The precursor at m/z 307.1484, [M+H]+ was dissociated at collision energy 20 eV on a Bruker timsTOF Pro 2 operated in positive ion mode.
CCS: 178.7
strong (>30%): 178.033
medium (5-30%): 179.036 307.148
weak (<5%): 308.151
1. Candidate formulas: C13H20F6O (-2.3 ppm), C16H22N2O2S (+3.0 ppm), C14H24FO4P (+4.9 ppm), C9H22F3N4O2P (-6.9 ppm), C9H19FN8OS (+8.1 ppm); 33 CHNOPSFCl formulas within 10 ppm
2. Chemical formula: C16H22N2O2S
3. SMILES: COC1(C)CCN(Cc2ccc3c(c2)sc(=O)n3C)CC1
4. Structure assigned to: 6-[(4-methoxy-4-methylpiperidin-1-yl)methyl]-3-methyl-2,3-dihydro-1,3-benzothiazol-2-one
